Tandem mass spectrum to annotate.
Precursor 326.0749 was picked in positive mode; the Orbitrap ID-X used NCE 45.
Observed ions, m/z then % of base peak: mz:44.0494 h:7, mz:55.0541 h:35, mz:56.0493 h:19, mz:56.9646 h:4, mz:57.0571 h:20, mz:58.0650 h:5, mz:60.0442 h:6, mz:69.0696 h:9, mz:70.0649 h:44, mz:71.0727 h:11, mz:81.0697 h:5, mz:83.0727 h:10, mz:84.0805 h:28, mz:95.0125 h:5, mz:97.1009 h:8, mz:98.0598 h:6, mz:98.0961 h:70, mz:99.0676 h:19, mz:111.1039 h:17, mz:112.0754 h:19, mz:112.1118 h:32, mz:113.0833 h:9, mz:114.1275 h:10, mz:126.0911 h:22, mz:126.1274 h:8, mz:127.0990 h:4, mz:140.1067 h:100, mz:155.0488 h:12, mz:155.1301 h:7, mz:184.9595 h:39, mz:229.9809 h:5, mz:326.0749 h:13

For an [M+H]+ ion, the uncharged species has mass 326.0749 - 1.0073 = 325.0676 Da.
Elemental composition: C15H20BrNO2, -0.4 ppm, RDBE 6.
Annotated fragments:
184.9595 C7H6BrO+, loss of C8H15NO
140.1067 C8H14NO+, loss of C7H7BrO
112.1118 C7H14N+, loss of C8H7BrO2
98.0961 C6H12N+, loss of C9H9BrO2
84.0805 C5H10N+, loss of C10H11BrO2; tetrahydropyridinium (piperidine type)
70.0649 C4H8N+, loss of C11H13BrO2
55.0541 C4H7+, loss of C11H14BrNO2
Substructures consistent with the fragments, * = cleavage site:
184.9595 *COc1ccc(Br)cc1
140.1067 *C(=O)N1C(C)CCCC1C
112.1118 *N1C(C)CCCC1C
Hence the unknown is CC1CCCC(C)N1C(=O)COc1ccc(Br)cc1, corresponding to C15H20BrNO2.
